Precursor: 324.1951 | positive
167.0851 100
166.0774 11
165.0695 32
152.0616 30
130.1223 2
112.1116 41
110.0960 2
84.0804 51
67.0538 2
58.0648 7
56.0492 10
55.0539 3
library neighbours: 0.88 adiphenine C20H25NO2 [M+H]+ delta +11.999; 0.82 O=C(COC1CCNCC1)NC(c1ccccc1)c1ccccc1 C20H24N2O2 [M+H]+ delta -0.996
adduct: [M+H]+
candidate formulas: C11H23F2N7O2 (-0.9 ppm), C21H25NO2 (-2.2 ppm), C12H27FN5O2P (-2.5 ppm); 11 CHNOPSFCl formulas within 5 ppm
formula: C21H25NO2
precursor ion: C21H26NO2+
fragments: 167.0851 C13H11+; 166.0774 C13H10+; 165.0695 C13H9+; 112.1116 C7H14N+; 84.0804 C5H10N+
diagnostic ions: 84.0804 = tetrahydropyridinium (piperidine type)
class: Benzene and substituted derivatives / Diphenylmethanes
name: piperidolate
smiles: CCN1CCCC(OC(=O)C(c2ccccc2)c2ccccc2)C1
instrument: Orbitrap ID-X
collision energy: 60% (normalized)
